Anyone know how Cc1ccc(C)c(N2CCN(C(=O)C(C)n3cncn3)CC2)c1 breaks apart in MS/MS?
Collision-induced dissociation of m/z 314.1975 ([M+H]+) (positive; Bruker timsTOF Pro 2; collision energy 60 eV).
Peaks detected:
<moz>91.0549 96.0565 105.0704 117.0580 118.0654 130.0656 131.0729 132.0811 133.0882 134.0968 144.0815 145.0859 146.0945 148.1126 158.0970 160.1125</moz>
<RelativeIntensity>0.23 0.20 0.70 0.39 0.25 0.38 0.60 1.00 0.50 0.72 0.90 0.98 0.58 0.66 0.21 0.36</RelativeIntensity>
CCS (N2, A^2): 173.2
